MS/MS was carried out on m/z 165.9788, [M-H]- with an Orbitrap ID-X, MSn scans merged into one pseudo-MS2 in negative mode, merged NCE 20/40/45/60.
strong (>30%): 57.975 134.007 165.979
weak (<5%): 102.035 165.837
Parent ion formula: C7H4NS2-. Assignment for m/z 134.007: C7H4NS-. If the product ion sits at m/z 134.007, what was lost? S. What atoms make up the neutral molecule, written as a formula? C7H5NS2. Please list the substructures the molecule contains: thiol; benzene ring; thiazole. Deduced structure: Sc1nc2ccccc2s1. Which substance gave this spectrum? 2-mercaptobenzothiazole.
